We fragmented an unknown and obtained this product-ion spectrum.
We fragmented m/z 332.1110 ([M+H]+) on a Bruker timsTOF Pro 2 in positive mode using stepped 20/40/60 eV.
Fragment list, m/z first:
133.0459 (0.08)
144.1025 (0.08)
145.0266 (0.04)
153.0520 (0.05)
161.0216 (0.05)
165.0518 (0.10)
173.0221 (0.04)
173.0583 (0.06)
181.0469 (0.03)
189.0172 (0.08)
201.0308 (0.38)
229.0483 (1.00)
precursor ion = C15H17F3NO4+
fragments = 229.0483 C13H9O4+; 173.0583 C9H8F3+; 161.0216 C7H4F3O+
formula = C15H16F3NO4
smiles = C=CCOc1ccc(C(F)(F)F)cc1C(=O)N(CC)CC(=O)O
name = 2-{N-ethyl-1-[2-(prop-2-en-1-yloxy)-5-(trifluoromethyl)phenyl]formamido}acetic acid
